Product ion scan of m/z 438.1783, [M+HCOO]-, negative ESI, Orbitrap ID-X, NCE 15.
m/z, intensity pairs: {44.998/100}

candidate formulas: C21H23N5O3 (0.0 ppm), C15H28ClF4N3O2 (-1.3 ppm), C14H29F2NO9 (-2.4 ppm); 40 CHNOPSFCl formulas within 5 ppm
formula: C21H23N5O3
smiles: CC(Oc1ccccc1)C(=O)NCCn1nc(-c2cccnc2)n(C2CC2)c1=O
